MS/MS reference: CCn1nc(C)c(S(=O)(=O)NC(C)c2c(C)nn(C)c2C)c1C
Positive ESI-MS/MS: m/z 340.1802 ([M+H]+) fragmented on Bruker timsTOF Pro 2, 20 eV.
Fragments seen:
111.092: 46 <C6H11N2+>;
137.108: 95 <C8H13N2+>;
187.054: 32;
204.081: 100;
206.078: 6;
230.096: 9 <C9H16N3O2S+>;
340.181: 66 <C15H26N5O2S+>
